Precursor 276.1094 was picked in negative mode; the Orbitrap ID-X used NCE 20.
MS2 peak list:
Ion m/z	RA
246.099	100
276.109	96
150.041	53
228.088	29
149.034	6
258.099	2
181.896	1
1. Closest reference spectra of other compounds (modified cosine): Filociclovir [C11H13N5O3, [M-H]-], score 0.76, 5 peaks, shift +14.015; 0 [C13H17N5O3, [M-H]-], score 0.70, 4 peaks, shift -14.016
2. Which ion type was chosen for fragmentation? [M-H]-
3. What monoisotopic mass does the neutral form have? 277.1175
4. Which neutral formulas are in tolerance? C8H19F3N3O2P (-0.1 ppm), C7H16ClN9O (+0.2 ppm), C7H15F4N5O2 (+1.8 ppm), C12H15N5O3 (-2.9 ppm); 9 CHNOPSFCl formulas within 5 ppm
5. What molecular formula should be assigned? C12H15N5O3
6. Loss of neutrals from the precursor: CH2O (formaldehyde) to 246.099
7. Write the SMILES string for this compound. C=C1C(CO)C(O)CC1n1cnc2c(=O)nc(N)[nH]c21
8. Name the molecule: Entecavir
